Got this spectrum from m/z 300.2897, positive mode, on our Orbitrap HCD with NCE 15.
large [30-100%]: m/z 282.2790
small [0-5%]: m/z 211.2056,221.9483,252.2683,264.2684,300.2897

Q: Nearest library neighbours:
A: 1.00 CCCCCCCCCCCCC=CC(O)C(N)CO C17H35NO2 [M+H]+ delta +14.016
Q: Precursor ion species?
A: [M+H]+
Q: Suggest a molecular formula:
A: C18H37NO2
Q: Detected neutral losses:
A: H2O (water) to 282.2790
Q: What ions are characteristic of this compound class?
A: 264.2684 = d18:1 sphingoid base
Q: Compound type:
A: Organic nitrogen compounds > Organonitrogen compounds > Amines
Q: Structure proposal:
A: CCCCCCCCCCCCCC=CC(O)C(N)CO
Q: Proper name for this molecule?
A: sphingosine
